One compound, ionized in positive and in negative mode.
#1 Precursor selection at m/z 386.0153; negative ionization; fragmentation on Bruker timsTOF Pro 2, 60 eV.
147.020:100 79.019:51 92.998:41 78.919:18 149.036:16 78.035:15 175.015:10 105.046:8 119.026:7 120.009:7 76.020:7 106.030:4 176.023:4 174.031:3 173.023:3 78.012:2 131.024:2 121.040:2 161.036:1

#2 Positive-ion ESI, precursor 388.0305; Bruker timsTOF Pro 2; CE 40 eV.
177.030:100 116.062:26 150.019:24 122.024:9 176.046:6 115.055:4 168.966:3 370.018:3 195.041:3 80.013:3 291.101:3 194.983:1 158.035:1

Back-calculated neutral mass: 387.0226 from 386.0153 as [M-H]-; 387.0232 from 388.0305 as [M+H]+.
FORMULA	C17H14BrN3O3
FRAGMENTS	from the [M-H]- precursor, 175.015 C8H3N2O3-, 149.036 C7H5N2O2-, 147.020 C7H3N2O2-, 105.046 C6H5N2-, 78.919 Br-
SMILES	Cc1oc2nc[nH]c(=O)c2c1C(=O)NC1CC1c1ccc(Br)cc1
